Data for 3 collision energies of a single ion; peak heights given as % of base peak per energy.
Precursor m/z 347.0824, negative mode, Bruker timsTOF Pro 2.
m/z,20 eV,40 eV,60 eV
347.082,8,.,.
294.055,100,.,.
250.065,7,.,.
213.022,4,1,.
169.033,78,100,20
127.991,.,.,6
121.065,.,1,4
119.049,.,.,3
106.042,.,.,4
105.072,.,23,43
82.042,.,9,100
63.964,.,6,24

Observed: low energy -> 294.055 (C12H12N3O4S-) base peak; high energy -> 82.042 (C3H4N3-) base peak.
ADDUCT	[M-H]-
FRAGMENTS	294.055 C12H12N3O4S-; 169.033 C8H9O2S-; 105.072 C8H9-; 82.042 C3H4N3-; 63.964 O2S-
FORMULA	C15H16N4O4S
SMILES	CCc1ccc(S(=O)(=O)Nc2ccn(CCC#N)n2)cc1C(=O)O
